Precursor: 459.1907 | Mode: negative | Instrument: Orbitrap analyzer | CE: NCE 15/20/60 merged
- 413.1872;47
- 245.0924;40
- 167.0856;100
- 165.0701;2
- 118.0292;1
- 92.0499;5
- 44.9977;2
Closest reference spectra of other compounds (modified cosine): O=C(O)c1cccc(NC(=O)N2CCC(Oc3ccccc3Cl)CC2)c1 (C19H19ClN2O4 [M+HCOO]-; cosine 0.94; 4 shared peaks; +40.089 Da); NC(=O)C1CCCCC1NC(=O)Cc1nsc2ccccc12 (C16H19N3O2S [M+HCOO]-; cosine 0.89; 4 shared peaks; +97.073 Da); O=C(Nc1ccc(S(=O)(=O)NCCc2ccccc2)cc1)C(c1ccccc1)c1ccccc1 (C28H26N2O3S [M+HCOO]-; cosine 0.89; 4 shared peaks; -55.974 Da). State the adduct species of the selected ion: [M+HCOO]-. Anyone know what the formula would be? C26H26N2O3. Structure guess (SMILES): c1cccc(C(C(=O)Nc2cccc(C(=O)NCC3CCCO3)c2)c2ccccc2)c1. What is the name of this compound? 3-[(diphenylacetyl)amino]-N-(tetrahydro-2-furanylmethyl)benzamide.
